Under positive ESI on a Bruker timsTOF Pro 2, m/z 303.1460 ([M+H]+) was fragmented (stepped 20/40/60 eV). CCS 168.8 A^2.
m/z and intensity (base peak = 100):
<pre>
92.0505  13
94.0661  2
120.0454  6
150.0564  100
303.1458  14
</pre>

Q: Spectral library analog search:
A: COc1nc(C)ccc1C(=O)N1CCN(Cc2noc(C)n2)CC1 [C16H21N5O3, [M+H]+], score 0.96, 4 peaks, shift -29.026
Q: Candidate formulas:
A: C14H26Cl2F2 (+2.5 ppm), C15H18N4O3 (+2.8 ppm), C13H20F2N4S (+3.5 ppm), C10H19ClN8O (+5.6 ppm), C10H16F2N8O (-9.2 ppm); 31 CHNOPSFCl formulas within 10 ppm
Q: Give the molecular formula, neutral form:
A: C15H18N4O3
Q: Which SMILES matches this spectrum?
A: COc1nc(C)ccc1C(=O)NC1CC(O)C1n1cccn1
